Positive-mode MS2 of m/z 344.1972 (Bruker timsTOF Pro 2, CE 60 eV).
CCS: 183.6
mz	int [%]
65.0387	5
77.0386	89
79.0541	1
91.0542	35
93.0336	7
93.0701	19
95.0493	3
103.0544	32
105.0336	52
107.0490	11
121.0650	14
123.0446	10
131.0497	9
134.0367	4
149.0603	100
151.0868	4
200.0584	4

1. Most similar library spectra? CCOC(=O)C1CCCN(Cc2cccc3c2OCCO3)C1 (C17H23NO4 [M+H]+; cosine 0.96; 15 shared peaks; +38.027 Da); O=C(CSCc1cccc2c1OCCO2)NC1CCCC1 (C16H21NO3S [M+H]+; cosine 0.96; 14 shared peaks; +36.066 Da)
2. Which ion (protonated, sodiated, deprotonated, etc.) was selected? [M+H]+
3. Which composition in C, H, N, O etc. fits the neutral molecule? C19H25N3O3
4. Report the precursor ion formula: C19H26N3O3+
5. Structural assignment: c1ccc2c(c1CN(CC)C(=O)c1cc(C(C)C)n(C)n1)OCCO2
